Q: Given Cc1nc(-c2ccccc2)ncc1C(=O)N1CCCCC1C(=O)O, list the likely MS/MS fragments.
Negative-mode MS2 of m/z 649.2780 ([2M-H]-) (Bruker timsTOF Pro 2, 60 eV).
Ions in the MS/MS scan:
(280.1456,1.00)|(169.0768,0.27)|(278.1295,0.22)|(197.0708,0.09)|(324.1346,0.04)|(252.1509,0.04)|(110.0608,0.02)
